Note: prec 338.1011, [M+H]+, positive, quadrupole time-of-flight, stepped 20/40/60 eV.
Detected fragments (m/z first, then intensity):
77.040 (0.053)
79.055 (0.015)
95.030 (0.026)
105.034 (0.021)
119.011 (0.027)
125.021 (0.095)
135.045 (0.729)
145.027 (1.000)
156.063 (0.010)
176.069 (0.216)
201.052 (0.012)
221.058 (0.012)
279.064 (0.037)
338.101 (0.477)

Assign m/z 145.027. C7H4F3+. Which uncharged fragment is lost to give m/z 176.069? C9H6O3. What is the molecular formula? C17H14F3NO3. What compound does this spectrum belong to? 2-(1,3-dioxaindan-5-yl)-N-methyl-N-[(3,4,5-trifluorophenyl)methyl]acetamide. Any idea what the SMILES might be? CN(Cc1cc(F)c(F)c(F)c1)C(=O)Cc1ccc2c(c1)OCO2.
